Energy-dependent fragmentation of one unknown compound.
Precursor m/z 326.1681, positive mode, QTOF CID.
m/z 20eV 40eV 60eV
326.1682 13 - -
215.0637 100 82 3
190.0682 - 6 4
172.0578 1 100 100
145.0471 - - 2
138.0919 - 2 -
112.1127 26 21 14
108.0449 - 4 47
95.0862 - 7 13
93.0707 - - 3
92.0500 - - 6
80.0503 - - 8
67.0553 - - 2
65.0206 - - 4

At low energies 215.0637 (C9H9F2N2O2+) dominates the spectrum; 172.0578 (C8H8F2NO+) does so at high energies.
How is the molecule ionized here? [M+H]+
What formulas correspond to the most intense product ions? 215.0637 C9H9F2N2O2+; 172.0578 C8H8F2NO+; 112.1127 C7H14N+; 108.0449 C6H6NO+; 95.0862 C7H11+
What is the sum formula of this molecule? C16H21F2N3O2
Propose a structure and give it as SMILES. O=C(NCc1cc(OCC(F)F)ccn1)N1CC2CCCC2C1
